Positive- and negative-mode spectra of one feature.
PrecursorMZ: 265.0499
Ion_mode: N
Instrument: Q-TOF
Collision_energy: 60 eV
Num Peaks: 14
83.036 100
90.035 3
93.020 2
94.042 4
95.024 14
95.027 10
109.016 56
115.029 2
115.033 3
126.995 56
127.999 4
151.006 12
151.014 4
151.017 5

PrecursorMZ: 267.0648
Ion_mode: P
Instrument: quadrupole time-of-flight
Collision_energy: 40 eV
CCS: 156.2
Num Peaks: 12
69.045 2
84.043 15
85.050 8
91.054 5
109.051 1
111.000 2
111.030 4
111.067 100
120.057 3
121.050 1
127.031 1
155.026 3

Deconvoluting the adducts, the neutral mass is 266.0572 from 265.0499 as [M-H]-; 266.0575 from 267.0648 as [M+H]+.
{"formula": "C11H11ClN4O2", "fragments": "from the [M-H]- precursor, 126.995 C6H4ClO-, 109.016 C3HN4O-, 83.036 C2H3N4-", "smiles": "N(C(=O)C(C)Oc1ccccc1Cl)c1nnc[nH]1"}
